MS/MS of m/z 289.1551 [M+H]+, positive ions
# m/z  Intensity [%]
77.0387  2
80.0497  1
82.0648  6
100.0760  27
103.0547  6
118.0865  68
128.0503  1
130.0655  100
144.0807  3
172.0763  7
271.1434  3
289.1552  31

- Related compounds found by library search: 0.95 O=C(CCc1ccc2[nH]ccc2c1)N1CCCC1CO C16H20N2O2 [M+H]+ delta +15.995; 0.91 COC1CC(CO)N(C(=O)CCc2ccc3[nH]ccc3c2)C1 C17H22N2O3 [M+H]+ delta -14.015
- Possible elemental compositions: C7H22FN6O3P (+1.1 ppm), C16H20N2O3 (+1.5 ppm), C15H25ClO3 (-4.9 ppm), C16H20F4 (-7.9 ppm); 20 CHNOPSFCl formulas within 10 ppm
- Chemical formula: C16H20N2O3
- Canonical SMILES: O=C(CCc1ccc2[nH]ccc2c1)N1CC(O)CC1CO
- Instrument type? Bruker timsTOF Pro 2
- Energy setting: 20/40/60 eV combined
- Collision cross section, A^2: 160.8
